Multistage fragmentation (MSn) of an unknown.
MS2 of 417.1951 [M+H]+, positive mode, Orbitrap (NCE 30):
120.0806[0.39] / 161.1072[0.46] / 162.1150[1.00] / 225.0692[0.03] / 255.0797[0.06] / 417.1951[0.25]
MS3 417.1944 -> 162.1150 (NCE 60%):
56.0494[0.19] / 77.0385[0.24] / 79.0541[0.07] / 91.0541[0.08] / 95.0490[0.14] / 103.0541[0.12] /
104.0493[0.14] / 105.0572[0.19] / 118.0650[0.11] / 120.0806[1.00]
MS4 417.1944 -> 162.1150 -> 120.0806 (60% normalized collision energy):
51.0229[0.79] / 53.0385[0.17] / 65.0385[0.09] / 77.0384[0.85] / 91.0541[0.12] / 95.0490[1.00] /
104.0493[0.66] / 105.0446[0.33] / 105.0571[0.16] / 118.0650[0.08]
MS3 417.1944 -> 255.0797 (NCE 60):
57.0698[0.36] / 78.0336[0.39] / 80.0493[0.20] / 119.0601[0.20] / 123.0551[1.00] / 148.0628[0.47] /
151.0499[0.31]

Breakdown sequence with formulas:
C21H29N4O3S+ -(C11H15N2O3S)-> C10H14N2+ -(C2H4N)-> C8H10N+
C21H29N4O3S+ -(C10H14N2)-> C11H15N2O3S+
FORMULA: C21H28N4O3S
NAME: 2-(2-METHYLPROPYL)-7-[(4-PHENYLPIPERAZIN-1-YL)SULFONYL]-1H,2H,3H,4H-PYRROLO[1,2-A]PYRAZIN-1-ONE
SMILES: CC(C)CN1CCn2cc(S(=O)(=O)N3CCN(c4ccccc4)CC3)cc2C1=O
